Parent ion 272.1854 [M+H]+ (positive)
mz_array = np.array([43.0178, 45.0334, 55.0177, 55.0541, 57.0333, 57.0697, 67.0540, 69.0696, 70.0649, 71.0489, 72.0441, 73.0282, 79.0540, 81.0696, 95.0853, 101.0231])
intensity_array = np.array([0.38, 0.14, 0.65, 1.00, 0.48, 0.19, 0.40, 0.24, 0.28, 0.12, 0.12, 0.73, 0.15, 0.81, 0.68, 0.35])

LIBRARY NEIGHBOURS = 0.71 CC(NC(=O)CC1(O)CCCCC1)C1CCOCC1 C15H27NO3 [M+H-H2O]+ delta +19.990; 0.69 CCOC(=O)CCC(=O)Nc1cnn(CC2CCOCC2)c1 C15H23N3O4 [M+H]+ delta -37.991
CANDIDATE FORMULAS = C14H25NO4 (-0.9 ppm), C15H26FNS (+4.1 ppm), C7H22FN7O3 (+4.8 ppm)
FORMULA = C14H25NO4
PRECURSOR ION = C14H26NO4+
FRAGMENTS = 81.0696 C6H9+, 73.0282 C3H5O2+, 55.0541 C4H7+
RDBE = 3
CLASS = Lipids and lipid-like molecules > Fatty Acyls > Fatty amides
SMILES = CCCCCCCC(=O)C(C)NC(=O)CCC(=O)O
INSTRUMENT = Orbitrap ID-X
COLLISION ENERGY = NCE 60%
